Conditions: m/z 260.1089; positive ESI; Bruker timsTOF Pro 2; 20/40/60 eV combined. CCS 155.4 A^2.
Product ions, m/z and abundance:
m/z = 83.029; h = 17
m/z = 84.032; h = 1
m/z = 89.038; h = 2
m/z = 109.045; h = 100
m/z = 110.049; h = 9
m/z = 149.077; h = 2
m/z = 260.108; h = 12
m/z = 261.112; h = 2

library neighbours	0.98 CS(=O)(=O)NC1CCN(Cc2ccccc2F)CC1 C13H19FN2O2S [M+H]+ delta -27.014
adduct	[M+H-H2O]+
candidate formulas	C15H16FNO3 (+2.8 ppm), C13H18F3NS (+3.5 ppm), C8H13F2N7O2 (+8.3 ppm), C12H20FNO3S (-9.4 ppm); 22 CHNOPSFCl formulas within 10 ppm
formula	C15H16FNO3
precursor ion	C15H15FNO2+
groups	carboxylic acid; amide; benzene ring; aryl fluoride
smiles	O=C(O)C1CC1C(=O)N(Cc1cccc(F)c1)C1CC1
